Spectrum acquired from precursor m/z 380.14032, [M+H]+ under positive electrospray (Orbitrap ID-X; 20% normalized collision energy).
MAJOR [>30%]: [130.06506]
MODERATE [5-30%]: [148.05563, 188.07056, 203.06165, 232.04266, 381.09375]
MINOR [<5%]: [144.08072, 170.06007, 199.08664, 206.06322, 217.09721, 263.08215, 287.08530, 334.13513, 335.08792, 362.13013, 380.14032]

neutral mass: 379.1332
formula: C21H18FN3O3
fragments: 217.09721 C12H13N2O2+, 203.06165 C11H8FN2O+, 188.07056 C11H10NO2+, 148.05563 C9H7FN+, 130.06506 C9H8N+
diagnostic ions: 130.06506 = indolylmethyl (quinolinium)
groups: carboxylic acid, amide, benzene ring, indole, aryl fluoride
smiles: O=C(Cn1ccc2ccc(F)cc21)NC(Cc1c[nH]c2ccccc12)C(=O)O
